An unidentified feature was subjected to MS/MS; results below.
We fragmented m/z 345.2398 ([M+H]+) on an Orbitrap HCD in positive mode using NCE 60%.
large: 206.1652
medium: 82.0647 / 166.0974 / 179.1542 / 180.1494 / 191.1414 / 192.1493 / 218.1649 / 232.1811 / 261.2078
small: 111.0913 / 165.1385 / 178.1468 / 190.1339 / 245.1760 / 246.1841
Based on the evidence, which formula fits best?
C18H28N6O
Putative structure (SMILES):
CCc1cc(N2CCN(Cc3nnc(C)o3)CC2)nc(C(C)(C)C)n1
Proposed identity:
2-tert-butyl-4-ethyl-6-{4-[(5-methyl-1,3,4-oxadiazol-2-yl)methyl]piperazin-1-yl}pyrimidine
